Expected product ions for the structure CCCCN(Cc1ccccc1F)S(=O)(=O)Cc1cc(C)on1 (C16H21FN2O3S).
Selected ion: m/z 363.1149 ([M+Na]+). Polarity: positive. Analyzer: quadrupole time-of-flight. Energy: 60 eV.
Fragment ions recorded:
strong (>30%): 109.045
medium (5-30%): 70.065 77.038 83.028 91.054 120.070 121.090 131.051 150.042 216.136
weak (<5%): 133.075 180.085
